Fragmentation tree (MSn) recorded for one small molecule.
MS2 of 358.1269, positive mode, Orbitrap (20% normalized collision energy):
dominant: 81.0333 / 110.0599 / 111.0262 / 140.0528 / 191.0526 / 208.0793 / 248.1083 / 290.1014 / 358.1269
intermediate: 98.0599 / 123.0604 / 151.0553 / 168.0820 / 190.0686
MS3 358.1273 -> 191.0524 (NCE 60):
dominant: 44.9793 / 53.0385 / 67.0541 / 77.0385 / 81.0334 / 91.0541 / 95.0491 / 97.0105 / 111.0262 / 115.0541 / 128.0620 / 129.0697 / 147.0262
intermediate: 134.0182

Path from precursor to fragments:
C20H21FNO2S+ -(C9H10FNO)-> C11H11OS+
ADDUCT: [M+H]+
FORMULA: C20H20FNO2S
SMILES: O=C(CCc1ccccc1F)N(CCc1cccs1)Cc1ccoc1
